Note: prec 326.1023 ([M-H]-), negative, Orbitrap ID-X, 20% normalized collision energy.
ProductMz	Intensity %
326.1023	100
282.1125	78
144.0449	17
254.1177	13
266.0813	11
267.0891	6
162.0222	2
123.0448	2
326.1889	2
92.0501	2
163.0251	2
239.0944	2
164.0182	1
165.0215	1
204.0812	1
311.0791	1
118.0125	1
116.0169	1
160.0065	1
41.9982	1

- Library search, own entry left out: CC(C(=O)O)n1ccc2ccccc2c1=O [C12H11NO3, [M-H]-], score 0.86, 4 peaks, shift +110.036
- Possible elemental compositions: C19H18FNOS (+0.8 ppm), C12H26NO3PS2 (+1.2 ppm), C18H17NO5 (-3.4 ppm); 29 CHNOPSFCl formulas within 5 ppm
- Best-fit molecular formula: C18H17NO5
- Classification: Cinnamic acids and derivatives / Cinnamic acid amides
- What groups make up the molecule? carboxylic acid; amide; methoxy; benzene ring
- Give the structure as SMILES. COc1ccc(C=CC(=O)Nc2ccccc2C(=O)O)cc1OC
- Best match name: tranilast
